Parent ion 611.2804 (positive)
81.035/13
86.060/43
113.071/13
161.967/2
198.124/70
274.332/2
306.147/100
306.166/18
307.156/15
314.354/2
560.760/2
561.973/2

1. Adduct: [2M+H]+
2. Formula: C15H19N3O4
3. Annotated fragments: 306.147 C15H20N3O4+, 198.124 C9H16N3O2+, 113.071 C5H9N2O+, 86.060 C4H8NO+, 81.035 C5H5O+
4. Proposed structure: c1cocc1CC(=O)N1CCOCC1c1nnc(C(C)C)o1
5. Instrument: Bruker timsTOF Pro 2
6. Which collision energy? 40 eV
7. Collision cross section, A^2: 236.0
